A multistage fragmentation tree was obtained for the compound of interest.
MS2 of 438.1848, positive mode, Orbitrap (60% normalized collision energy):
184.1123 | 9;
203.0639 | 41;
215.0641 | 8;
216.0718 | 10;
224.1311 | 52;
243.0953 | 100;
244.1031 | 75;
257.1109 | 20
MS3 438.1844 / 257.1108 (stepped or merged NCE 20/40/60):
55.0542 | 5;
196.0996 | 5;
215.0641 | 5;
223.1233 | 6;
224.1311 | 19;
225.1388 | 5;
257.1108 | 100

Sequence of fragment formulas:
C24H28N3O3S+, minus C9H11NO3 gives C15H17N2S+
- Ionized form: [M+H]+
- MolecularFormula: C24H27N3O3S
- Connectivity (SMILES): c1(C2=NC3(CCCC3)N=C2SCC(=O)Nc2cc(OC)ccc2OC)ccc(C)cc1
